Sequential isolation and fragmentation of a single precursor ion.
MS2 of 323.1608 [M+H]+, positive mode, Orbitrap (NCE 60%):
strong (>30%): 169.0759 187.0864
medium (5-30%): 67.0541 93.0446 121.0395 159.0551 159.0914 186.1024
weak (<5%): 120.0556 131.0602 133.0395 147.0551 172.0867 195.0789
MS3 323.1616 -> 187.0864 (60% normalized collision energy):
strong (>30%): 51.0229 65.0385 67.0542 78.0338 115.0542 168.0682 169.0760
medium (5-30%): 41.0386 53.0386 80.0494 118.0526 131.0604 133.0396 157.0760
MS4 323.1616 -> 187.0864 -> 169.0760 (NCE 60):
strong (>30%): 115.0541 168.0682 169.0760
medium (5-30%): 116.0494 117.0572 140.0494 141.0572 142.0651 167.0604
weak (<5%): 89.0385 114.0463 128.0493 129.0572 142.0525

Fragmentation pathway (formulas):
C17H19N6O+ -(C6H8N4)-> C11H11N2O+ -(H2O)-> C11H9N2+
Question: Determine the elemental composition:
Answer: C17H18N6O
Question: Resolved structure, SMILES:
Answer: NC(=O)c1cnccc1N1CCC(c2nnc3ccccn23)CC1
